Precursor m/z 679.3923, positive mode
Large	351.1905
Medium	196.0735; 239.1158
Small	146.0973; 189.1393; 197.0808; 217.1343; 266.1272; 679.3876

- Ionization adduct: [2M+Na]+
- Based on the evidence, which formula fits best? C17H24N6O
- Which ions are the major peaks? 351.1905 C17H24N6NaO+; 239.1158 C13H16N2NaO+; 217.1343 C13H17N2O+; 197.0808 C9H10N4Na+; 196.0735 C11H11NNaO+
- Report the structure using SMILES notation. CCCn1nnnc1CN(C)C1CCCN(c2ccccc2)C1=O
- Which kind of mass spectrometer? Bruker timsTOF Pro 2
- Which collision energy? stepped 20/40/60 eV
- CCS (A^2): 256.7
